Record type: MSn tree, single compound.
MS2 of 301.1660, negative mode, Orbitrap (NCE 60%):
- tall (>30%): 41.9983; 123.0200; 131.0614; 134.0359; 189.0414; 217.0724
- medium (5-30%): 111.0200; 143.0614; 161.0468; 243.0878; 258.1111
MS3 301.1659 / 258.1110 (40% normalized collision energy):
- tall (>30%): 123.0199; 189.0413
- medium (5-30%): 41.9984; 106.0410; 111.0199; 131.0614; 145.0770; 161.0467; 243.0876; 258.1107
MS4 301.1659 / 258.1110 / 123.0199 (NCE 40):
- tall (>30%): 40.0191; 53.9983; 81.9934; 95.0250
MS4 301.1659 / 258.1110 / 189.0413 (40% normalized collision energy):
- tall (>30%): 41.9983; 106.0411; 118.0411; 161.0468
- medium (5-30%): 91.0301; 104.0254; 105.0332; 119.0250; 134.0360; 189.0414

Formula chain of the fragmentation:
C16H21N4O2-, minus C3H7 gives C13H14N4O2-, minus C8H11N2 gives C5H3N2O2-
C16H21N4O2-, minus C3H7 gives C13H14N4O2-, minus C5H9 gives C8H5N4O2-
Which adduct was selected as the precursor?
[M-H]-
What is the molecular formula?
C16H22N4O2
How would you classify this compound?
Amino acids, peptides, and analogues
NP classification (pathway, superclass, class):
Alkaloids > Histidine alkaloids
Output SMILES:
C=CC(C)(C)c1[nH]cnc1C=C1NC(=O)C(C(C)C)NC1=O
Assigned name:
Aurantiamine
